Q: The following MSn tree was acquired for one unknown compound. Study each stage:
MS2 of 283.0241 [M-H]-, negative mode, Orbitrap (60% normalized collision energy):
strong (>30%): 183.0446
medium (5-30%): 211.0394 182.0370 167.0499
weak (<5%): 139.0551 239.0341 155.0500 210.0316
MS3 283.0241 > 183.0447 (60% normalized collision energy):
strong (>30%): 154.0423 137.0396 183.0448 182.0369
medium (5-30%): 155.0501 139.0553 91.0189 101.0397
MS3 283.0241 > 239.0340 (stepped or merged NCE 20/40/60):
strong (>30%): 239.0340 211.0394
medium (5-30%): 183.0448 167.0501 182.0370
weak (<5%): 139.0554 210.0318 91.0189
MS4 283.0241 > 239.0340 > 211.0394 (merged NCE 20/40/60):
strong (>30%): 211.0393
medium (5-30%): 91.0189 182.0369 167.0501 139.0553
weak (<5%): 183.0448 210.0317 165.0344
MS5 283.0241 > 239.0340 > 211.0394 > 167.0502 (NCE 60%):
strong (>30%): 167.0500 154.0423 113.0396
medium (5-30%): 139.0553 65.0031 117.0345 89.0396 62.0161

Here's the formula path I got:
C15H7O6- -(C3O4)-> C12H7O2-
C15H7O6- -(CO2)-> C14H7O4- -(CO)-> C13H7O3- -(CO2)-> C12H7O-
formula	C15H8O6
np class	Polyketides; Polycyclic aromatic polyketides; Anthraquinones and anthrones
smiles	O=C(O)c1cc(O)c2c(c1)C(=O)c1cccc(O)c1C2=O
name	Rhein
reported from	Rheum palmatum, Rheum australe, Hemerocallis fulva, among others
